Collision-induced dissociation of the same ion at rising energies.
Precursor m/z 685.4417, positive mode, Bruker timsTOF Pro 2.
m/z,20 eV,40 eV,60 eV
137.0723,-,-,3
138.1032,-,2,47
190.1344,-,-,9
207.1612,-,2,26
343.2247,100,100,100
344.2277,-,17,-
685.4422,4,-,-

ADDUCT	[2M+H]+
FRAGMENTS	343.2247 C18H27N6O+, 207.1612 C11H19N4+, 138.1032 C7H12N3+
FORMULA	C18H26N6O
SMILES	Cc1n[nH]c(C)c1CC(=O)N1CCCC1c1nnc2n1CCCCC2
